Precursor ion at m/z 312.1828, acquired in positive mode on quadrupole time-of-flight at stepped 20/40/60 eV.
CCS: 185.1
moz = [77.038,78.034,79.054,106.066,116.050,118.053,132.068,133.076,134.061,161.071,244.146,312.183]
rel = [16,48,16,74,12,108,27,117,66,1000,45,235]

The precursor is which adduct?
[M+H]+
Neutral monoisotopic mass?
311.1746
What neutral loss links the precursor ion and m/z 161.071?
C8H13N3
Which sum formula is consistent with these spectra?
C17H21N5O
Q: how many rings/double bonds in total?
10
Detected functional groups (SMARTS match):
amide, aniline nitrogen, pyridine, piperidine, imidazole
Enter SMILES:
n1cc(C(=O)N2CCC(n3ccnc3)CC2)ccc1NC1CC1
Proposed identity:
N-cyclopropyl-5-[4-(1H-imidazol-1-yl)piperidine-1-carbonyl]pyridin-2-amine
